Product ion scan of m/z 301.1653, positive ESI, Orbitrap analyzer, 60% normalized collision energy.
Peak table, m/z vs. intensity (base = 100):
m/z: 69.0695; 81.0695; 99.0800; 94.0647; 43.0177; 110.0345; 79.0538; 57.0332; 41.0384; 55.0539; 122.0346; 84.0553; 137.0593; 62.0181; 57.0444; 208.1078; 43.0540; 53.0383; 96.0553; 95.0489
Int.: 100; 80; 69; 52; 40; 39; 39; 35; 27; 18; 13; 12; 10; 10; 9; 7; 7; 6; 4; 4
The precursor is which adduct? [M+H]+
What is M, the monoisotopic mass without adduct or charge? 300.1586
Which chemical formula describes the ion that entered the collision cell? C16H21N4O2+
Annotate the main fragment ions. 110.0345 C4H4N3O+; 99.0800 C6H11O+; 94.0647 C6H8N+; 81.0695 C6H9+; 79.0538 C6H7+; 69.0695 C5H9+; 57.0332 C3H5O+; 43.0177 C2H3O+
m/z 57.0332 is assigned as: C3H5O+
Mass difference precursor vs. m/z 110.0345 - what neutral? C12H17NO
Identify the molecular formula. C16H20N4O2
double_bond_equivalents: 9
Which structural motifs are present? urea; benzene ring; pyrazole
Propose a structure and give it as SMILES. C1COCCC1Cn1cc(NC(=O)Nc2ccccc2)cn1
